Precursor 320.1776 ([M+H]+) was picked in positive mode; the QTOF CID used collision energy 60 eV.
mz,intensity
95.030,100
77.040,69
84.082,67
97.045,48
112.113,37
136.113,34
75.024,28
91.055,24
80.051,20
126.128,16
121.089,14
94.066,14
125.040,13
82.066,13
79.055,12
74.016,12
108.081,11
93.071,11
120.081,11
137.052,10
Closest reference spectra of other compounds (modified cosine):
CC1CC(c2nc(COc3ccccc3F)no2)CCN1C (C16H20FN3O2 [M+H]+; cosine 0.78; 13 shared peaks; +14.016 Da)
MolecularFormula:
C17H22FN3O2
The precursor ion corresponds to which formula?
C17H23FN3O2+
Motif-indicating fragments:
84.082 = tetrahydropyridinium (piperidine type)
Give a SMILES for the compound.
CC(Cc1nc(COc2ccccc2F)no1)C1CCNCC1
